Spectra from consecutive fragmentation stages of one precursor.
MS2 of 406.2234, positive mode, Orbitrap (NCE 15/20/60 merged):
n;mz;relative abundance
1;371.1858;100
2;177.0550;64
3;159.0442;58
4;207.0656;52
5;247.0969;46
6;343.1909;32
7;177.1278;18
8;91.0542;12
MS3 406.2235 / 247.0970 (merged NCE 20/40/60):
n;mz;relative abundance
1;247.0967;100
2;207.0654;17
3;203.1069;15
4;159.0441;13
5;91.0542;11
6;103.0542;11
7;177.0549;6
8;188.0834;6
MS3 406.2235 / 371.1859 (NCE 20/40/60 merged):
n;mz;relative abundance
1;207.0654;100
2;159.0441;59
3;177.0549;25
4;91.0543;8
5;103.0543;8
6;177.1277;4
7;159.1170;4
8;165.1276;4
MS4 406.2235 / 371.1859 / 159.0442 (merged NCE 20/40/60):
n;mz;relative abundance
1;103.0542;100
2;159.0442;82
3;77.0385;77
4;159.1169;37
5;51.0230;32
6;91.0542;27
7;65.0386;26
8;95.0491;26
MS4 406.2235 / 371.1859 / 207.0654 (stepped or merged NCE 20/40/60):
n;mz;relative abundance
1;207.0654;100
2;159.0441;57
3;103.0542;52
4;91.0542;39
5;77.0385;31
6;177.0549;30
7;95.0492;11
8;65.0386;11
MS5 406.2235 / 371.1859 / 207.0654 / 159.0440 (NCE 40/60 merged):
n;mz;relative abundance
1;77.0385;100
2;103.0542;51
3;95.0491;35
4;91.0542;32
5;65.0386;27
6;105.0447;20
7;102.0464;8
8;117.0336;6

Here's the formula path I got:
C22H32NO6+, minus C8H17NO2 gives C14H15O4+
C22H32NO6+, minus H5NO gives C22H27O5+, minus C12H20O3 gives C10H7O2+
C22H32NO6+, minus H5NO gives C22H27O5+, minus C11H16O gives C11H11O4+, minus CH4O2 gives C10H7O2+
Precursor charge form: [M+NH4]+
Best-fit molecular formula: C22H28O6
Translate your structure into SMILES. c1(OC)c(C)c2c(c(O)c1CC=C(C)CCC=C(C)CCC(=O)O)C(=O)OC2
Annotated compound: Mycophenolic acid IV
